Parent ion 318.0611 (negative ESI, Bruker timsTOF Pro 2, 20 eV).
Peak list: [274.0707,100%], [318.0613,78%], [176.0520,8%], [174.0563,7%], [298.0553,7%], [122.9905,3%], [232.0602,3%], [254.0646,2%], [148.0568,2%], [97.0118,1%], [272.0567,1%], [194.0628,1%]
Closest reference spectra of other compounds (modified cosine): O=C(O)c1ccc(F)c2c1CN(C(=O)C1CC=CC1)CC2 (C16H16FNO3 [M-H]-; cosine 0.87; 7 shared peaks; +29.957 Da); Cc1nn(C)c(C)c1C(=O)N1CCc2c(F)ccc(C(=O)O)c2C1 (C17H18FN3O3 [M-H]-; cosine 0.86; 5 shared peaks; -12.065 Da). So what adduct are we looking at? [M-H]-. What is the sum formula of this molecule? C16H14FNO3S. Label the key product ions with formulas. 298.0553 C16H12NO3S-; 274.0707 C15H13FNOS-; 176.0520 C10H7FNO-; 174.0563 C10H8NO2-. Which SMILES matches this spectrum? c1cc(F)c2c(c1C(=O)O)CN(C(=O)Cc1ccsc1)CC2.
